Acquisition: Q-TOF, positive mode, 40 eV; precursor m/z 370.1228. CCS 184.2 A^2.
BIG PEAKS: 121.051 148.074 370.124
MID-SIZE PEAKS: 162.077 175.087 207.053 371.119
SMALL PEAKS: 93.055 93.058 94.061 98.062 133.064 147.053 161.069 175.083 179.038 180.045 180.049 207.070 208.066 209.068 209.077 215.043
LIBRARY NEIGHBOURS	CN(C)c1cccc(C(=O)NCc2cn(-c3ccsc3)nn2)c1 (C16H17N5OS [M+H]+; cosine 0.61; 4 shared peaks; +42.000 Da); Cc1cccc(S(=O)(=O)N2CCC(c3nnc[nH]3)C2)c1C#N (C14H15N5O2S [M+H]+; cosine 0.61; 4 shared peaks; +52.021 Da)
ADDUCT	[M+Na]+
CANDIDATE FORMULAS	C14H25N3O3S2 (-0.4 ppm), C11H23F2N3O5S (+2.7 ppm), C11H26FN3O4S2 (-3.7 ppm), C12H24F2NO6P (+7.6 ppm), C14H17F4N5O (-9.6 ppm); 66 CHNOPSFCl formulas within 10 ppm
FORMULA	C14H25N3O3S2
FRAGMENTS	209.077 C7H17N2OS2+; 162.077 C7H11N2NaO+; 148.074 C7H11NNaO+; 121.051 C5H8NNaO+
RDBE	4
NAME	2-methyl-1-{[4-(pyrrolidine-1-carbonyl)-1,3-thiazolidin-3-yl]sulfonyl}piperidine
SMILES	CC1CCCCN1S(=O)(=O)N1CSCC1C(=O)N1CCCC1
